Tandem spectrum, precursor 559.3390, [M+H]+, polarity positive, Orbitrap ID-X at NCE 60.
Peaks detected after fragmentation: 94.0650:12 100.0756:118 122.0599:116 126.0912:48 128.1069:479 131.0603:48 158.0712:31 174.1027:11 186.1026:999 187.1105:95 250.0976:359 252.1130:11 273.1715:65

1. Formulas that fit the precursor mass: C32H42N6O3 (-0.2 ppm), C25H52Cl2N4O5 (+0.4 ppm), C32H50N2O2S2 (+0.6 ppm), C37H44F2O2 (+1.4 ppm), C23H48ClFN6O6 (+1.7 ppm); 107 CHNOPSFCl formulas within 5 ppm
2. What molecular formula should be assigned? C32H42N6O3
3. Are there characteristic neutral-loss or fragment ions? 100.0756 = methylene-morpholinium
4. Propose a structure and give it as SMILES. Cc1ccc(CCCO)c(NCc2ccc3nc(NCCCN4CCOCC4)n(Cc4nc(C)ccc4O)c3c2)c1
